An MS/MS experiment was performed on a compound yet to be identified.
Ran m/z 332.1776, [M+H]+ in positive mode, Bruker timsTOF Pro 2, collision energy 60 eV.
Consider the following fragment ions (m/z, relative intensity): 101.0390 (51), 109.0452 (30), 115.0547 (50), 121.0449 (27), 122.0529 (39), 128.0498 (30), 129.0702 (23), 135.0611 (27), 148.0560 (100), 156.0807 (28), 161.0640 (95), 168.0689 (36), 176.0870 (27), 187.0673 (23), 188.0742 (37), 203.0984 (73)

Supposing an [M+H]+ ion, M works out to 332.1776 - 1.0073 = 331.1703 Da.
10 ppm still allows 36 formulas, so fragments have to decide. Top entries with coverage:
C18H22FN3O2 +2.2 ppm, 100%
C11H19F2N9O +6.8 ppm, 92%
C13H20F3N7 -8.8 ppm, 82%
Most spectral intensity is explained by C18H22FN3O2; it sits at +2.2 ppm with RDBE 9.
Proposed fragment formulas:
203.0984 C12H12FN2+, loss of C6H11NO2
188.0742 C11H9FN2+, loss of C7H14NO2
176.0870 C11H11FN+, loss of C7H12N2O2
161.0640 C10H8FN+, loss of C8H15N2O2
148.0560 C9H7FN+, loss of C9H16N2O2
122.0529 C8H7F+, loss of C10H16N3O2
121.0449 C8H6F+, loss of C10H17N3O2
109.0452 C7H6F+, loss of C11H17N3O2; fluorobenzyl
101.0390 C8H5+, loss of C10H18FN3O2
Explained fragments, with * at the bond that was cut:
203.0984 *C(C)c1ccc(-n2cc(C)cn2)c(F)c1
122.0529 *c1ccc(C(*)C)cc1F
121.0449 *c1ccc(C(*)C)cc1F
So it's Cc1cnn(-c2ccc(C(C)NC(=O)C3CCOCC3)cc2F)c1, which fits C18H22FN3O2.
